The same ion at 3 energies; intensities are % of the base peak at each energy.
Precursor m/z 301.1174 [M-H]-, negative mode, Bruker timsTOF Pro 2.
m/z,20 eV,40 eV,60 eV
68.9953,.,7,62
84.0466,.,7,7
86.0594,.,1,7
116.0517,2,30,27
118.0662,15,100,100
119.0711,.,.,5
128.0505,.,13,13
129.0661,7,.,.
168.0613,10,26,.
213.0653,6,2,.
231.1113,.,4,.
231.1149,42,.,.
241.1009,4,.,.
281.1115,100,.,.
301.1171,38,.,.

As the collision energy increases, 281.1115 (C14H15F2N2O2-) gives way to 118.0662 (C8H8N-) as the dominant ion.
Key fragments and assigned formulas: 281.1115 C14H15F2N2O2-; 231.1149 C13H15N2O2-; 168.0613 C9H8F2N-; 128.0505 C9H6N-; 118.0662 C8H8N-; 68.9953 CF3-
Proposed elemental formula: C14H17F3N2O2
Molecular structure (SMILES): N1(C(=O)NC(Cc2ccccc2)C(F)(F)F)CCC(O)C1
